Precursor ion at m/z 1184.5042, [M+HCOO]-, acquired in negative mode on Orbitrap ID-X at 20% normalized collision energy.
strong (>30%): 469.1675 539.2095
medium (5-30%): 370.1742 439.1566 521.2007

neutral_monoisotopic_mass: 1139.5063. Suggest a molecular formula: C58H73N7O17. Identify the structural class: Amino acids, peptides, and analogues. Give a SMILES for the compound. CCCCCOc1ccc(-c2ccc(-c3ccc(C(=O)NC4CC(O)C(O)NC(=O)C5C(O)C(C)CN5C(=O)C(C(C)O)NC(=O)C(C(O)C(O)c5ccc(O)cc5)NC(=O)C5CC(O)CN5C(=O)C(C(C)O)NC4=O)cc3)cc2)cc1. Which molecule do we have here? Anidulafungin.
